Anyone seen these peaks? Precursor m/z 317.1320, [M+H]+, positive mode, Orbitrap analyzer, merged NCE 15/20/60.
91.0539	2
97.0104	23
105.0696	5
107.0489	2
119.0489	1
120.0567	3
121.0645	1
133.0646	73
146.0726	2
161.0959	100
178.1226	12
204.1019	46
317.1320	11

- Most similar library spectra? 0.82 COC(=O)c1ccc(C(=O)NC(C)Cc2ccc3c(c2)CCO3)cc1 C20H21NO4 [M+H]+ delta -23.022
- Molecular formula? C17H20N2O2S
- Report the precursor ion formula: C17H21N2O2S+
- Fragment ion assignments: 204.1019 C12H14NO2+, 161.0959 C11H13O+, 133.0646 C9H9O+
- SMILES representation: c1cc(CC(C)NC(=O)NCc2cccs2)cc2c1OCC2
- Can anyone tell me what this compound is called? 1-(1-(2,3-dihydrobenzofuran-5-yl)propan-2-yl)-3-(thiophen-2-ylmethyl)urea
